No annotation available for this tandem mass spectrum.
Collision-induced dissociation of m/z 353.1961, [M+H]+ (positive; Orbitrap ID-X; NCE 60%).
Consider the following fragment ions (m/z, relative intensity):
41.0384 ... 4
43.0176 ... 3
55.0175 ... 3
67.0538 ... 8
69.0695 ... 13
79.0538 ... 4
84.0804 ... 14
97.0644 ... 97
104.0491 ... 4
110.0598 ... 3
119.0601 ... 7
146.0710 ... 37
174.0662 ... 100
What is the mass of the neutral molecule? 352.1899. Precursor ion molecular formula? C20H25N4O2+. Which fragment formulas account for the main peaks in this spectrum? 174.0662 C9H8N3O+; 146.0710 C8H8N3+; 97.0644 C6H9O+. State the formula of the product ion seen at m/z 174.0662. C9H8N3O+. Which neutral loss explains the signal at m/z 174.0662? C11H17NO. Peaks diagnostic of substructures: 84.0804 = tetrahydropyridinium (piperidine type). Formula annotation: C20H24N4O2. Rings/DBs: 11. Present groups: amide, pyridine, piperidine, pyrimidine. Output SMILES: CC1(C)CC1C(=O)N1CCC(Oc2ncc(-c3ccncc3)cn2)CC1.
